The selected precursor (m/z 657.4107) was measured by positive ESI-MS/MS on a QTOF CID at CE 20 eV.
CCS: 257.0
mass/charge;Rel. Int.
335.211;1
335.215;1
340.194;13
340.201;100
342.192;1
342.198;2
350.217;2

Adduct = [2M+Na]+
Neutral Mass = 317.2103
Formula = C18H27N3O2
